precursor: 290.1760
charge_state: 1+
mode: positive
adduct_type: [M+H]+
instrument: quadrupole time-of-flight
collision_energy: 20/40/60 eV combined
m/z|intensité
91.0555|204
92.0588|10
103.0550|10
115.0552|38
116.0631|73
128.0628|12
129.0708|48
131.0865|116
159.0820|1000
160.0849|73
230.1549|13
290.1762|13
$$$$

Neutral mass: 289.1678
Write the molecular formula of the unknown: C17H23NO3
Parent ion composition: C17H24NO3+
Annotate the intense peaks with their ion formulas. 159.0820 C11H11O+; 131.0865 C10H11+; 129.0708 C10H9+; 116.0631 C9H8+; 91.0555 C7H7+
Structure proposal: COC(=O)C(NC(=O)c1ccc2c(c1)CCCC2)C(C)C
